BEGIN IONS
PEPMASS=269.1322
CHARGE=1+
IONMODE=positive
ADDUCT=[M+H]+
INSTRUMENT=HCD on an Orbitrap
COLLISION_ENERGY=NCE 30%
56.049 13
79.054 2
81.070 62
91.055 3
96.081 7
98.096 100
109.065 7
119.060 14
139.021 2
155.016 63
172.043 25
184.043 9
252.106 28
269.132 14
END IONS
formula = C13H20N2O2S
fragments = 155.016 C7H7O2S+; 98.096 C6H12N+; 81.070 C6H9+
rdbe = 5
smiles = Cc1ccc(S(=O)(=O)NC2CCCCC2N)cc1
